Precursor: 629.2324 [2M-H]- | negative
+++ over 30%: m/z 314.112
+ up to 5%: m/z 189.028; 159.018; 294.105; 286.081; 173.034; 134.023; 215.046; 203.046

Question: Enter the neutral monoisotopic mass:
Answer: 315.1195
Question: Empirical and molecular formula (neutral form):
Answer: C14H16F3N3O2
Question: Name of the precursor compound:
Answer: N-{1-[5-(trifluoromethyl)-1H-pyrrole-3-carbonyl]azetidin-3-yl}cyclobutanecarboxamide
Question: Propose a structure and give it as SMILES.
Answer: O=C(NC1CN(C(=O)c2c[nH]c(C(F)(F)F)c2)C1)C1CCC1
Question: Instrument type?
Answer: Bruker timsTOF Pro 2
Question: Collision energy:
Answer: stepped 20/40/60 eV
Question: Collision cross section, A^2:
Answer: 244.2
